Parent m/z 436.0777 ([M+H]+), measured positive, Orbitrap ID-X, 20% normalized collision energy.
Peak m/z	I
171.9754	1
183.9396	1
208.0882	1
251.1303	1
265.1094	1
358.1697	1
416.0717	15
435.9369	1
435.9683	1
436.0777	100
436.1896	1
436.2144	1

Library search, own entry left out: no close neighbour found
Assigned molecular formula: C18H19BrFN5O2
Label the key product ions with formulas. 416.0717 C18H19BrN5O2+
Which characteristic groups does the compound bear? amide; pyridine; pyrrolidine; pyrimidine; aryl fluoride; aryl bromide
SMILES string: CCc1nc(N2CC3CN(C(=O)c4cncc(Br)c4)CC3C2)[nH]c(=O)c1F
